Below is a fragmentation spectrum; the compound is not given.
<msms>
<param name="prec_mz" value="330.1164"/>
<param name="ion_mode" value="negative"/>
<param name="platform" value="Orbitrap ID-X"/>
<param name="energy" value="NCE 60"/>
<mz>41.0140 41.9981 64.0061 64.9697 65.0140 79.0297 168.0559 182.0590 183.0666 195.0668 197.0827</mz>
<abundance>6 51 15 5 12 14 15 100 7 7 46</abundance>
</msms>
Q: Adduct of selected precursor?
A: [M-H]-
Q: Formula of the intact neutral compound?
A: C16H15F2N5O
Q: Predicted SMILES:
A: Cn1nc(-c2ccccc2)c2c(NC(=O)C3CC3C(F)F)[nH]nc21
